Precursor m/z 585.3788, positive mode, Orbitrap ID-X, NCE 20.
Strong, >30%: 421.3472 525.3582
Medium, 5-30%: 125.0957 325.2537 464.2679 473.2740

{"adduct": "[M+H-2H2O]+", "candidate_formulas": "C35H56O9 (+0.4 ppm), C42H50F2N2 (-2.5 ppm), C36H57FO5S (+2.5 ppm), C37H50F2N4O2 (+4.0 ppm); 133 CHNOPSFCl formulas within 5 ppm", "formula": "C35H56O9", "fragments": "525.3582 C33H49O5+, 421.3472 C30H45O+, 325.2537 C23H33O+, 125.0957 C8H13O+", "rdbe": "8", "np_class": "Terpenoids; Triterpenoids; Dammarane and Protostane triterpenoids", "smiles": "C=C(C)C(O)CCC(C)(O)C1(O)CCC2(C)C1C(OC(C)=O)CC1C3(C)CCC(OC(=O)CC(=O)O)C(C)(C)C3CCC12C", "reported_from": "Betula pendula"}
